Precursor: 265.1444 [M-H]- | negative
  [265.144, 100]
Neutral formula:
C15H22O4
MS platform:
Orbitrap ID-X
Which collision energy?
20% (normalized)
